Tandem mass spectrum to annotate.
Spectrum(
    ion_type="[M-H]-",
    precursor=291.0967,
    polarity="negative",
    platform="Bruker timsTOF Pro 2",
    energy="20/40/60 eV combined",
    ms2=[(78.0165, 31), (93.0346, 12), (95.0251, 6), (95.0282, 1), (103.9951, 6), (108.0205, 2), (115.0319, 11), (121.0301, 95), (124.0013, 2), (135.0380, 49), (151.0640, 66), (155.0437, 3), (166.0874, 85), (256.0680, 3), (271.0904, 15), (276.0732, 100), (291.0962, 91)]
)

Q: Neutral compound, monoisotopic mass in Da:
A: 292.1035
Q: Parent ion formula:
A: C12H14F3N2O3-
Q: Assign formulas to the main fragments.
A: 276.0732 C11H11F3N2O3-; 166.0874 C9H12NO2-; 151.0640 C8H9NO2-; 135.0380 C4H5F2N2O-; 78.0165 C2H2F2N-
Q: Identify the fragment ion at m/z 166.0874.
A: C9H12NO2-
Q: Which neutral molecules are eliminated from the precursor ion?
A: CH3 (a methyl radical) to 276.0732
Q: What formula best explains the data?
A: C12H15F3N2O3
Q: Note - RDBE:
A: 5
Q: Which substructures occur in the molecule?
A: phenol, methoxy, urea, benzene ring, trifluoromethyl
Q: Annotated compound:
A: 1-[(3-hydroxy-4-methoxyphenyl)methyl]-1-methyl-3-(2,2,2-trifluoroethyl)urea
Q: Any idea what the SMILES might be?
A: COc1ccc(CN(C)C(=O)NCC(F)(F)F)cc1O
